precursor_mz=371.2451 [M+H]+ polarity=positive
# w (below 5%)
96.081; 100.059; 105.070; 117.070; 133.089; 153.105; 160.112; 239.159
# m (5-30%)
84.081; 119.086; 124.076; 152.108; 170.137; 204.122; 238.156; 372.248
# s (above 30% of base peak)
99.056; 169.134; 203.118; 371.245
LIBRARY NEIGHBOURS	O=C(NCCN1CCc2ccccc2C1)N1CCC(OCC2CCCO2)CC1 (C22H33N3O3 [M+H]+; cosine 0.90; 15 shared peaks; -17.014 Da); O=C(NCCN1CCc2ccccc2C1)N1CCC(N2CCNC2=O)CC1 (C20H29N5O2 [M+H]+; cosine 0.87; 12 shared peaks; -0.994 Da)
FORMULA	C21H30N4O2
DIAGNOSTIC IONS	84.081 = tetrahydropyridinium (piperidine type)
RDBE	9
SMILES	O=C(NCCN1CCc2ccccc2C1)N1CCC(N2CCCC2=O)CC1
INSTRUMENT	Bruker timsTOF Pro 2
COLLISION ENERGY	20/40/60 eV combined
CCS	185.1
